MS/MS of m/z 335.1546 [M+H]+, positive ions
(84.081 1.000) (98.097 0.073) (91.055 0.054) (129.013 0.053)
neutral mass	334.1463
formula	C16H22N4O2S
fragments	129.013 C4H5N2OS+, 98.097 C6H12N+, 91.055 C7H7+, 84.081 C5H10N+
groups	tertiary amine, aniline nitrogen, sulfonamide, benzene ring, pyrrolidine, pyrazole
smiles	Cn1cc(S(=O)(=O)N(CCN2CCCC2)c2ccccc2)cn1
instrument	Bruker timsTOF Pro 2
collision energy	60 eV
ccs	174.3
